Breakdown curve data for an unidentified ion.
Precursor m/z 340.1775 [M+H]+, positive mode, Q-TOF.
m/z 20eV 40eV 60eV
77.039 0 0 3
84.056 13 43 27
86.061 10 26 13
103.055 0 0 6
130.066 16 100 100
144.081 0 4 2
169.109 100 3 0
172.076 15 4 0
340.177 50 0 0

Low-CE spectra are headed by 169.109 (C7H13N4O+); high-CE spectra are headed by 130.066 (C9H8N+).
Interpreted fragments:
172.076 C11H10NO+, 169.109 C7H13N4O+, 130.066 C9H8N+, 86.061 C4H8NO+, 84.056 C3H6N3+
Molecular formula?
C18H21N5O2
Structure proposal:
c1(CCC(=O)N2CCOCC2c2ncnn2C)ccc2[nH]ccc2c1
